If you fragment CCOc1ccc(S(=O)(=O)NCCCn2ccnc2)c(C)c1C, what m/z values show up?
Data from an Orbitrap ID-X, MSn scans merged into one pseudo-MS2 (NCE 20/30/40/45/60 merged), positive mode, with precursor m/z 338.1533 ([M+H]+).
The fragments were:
tall (30-100%)	65.0384,91.0541 [C7H7+],105.0697 [C8H9+],121.1010 [C9H13+],137.0595,223.0535,251.0847,338.1530 [C16H24N3O3S+]
